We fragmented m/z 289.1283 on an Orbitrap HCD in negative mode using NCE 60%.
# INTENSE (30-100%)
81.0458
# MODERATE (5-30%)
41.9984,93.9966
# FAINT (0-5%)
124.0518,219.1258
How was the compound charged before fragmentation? [M-H]-. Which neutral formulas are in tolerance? C12H17F3N4O (+0.5 ppm), C10H14N10O (+1.3 ppm), C14H21ClF2N2 (-1.9 ppm), C15H16F2N4 (+4.4 ppm), C8H19N8O2P (-4.4 ppm); 9 CHNOPSFCl formulas within 5 ppm. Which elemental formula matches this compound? C12H17F3N4O. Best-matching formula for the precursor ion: C12H16F3N4O-. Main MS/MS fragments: 124.0518 C5H6N3O-, 81.0458 C4H5N2-, 41.9984 CNO-. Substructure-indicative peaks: 41.9984 = cyanate. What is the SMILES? N1(CC(F)(F)F)CCC(NC(=O)c2cnc(C)[nH]2)CC1.
